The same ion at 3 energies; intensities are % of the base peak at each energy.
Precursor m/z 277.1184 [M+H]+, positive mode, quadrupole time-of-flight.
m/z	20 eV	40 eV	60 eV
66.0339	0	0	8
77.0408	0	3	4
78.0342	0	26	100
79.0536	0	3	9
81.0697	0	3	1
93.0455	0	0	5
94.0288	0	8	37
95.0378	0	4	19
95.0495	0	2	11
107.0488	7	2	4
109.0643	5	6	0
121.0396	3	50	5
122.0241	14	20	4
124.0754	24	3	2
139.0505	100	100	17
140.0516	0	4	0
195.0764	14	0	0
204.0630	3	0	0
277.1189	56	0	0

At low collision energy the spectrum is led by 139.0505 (C6H7N2O2+); at high energy, 78.0342 (C5H4N+) takes over.
Fragment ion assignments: 195.0764 C9H11N2O3+, 139.0505 C6H7N2O2+, 124.0754 C7H10NO+, 122.0241 C6H4NO2+, 121.0396 C6H5N2O+, 95.0495 C6H7O+, 95.0378 C5H5NO+, 94.0288 C5H4NO+
What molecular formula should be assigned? C14H16N2O4
Proposed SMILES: COCC(NC(=O)c1ccc(O)nc1)c1ccc(C)o1
